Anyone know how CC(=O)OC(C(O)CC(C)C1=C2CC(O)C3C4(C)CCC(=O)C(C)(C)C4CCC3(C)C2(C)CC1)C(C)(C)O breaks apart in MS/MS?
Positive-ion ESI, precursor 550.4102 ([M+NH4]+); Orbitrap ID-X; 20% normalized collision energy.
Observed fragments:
# Dominant [above 30% of base peak]
201.164 [C15H21+], 205.159 [C14H21O+], 219.175 [C15H23O+], 339.269 [C24H35O+], 365.285 [C26H37O+], 383.295 [C26H39O2+], 437.342 [C30H45O2+], 497.365 [C32H49O4+]
# Intermediate [5-30%]
135.117 [C10H15+], 189.164 [C14H21+], 231.175 [C16H23O+], 515.371
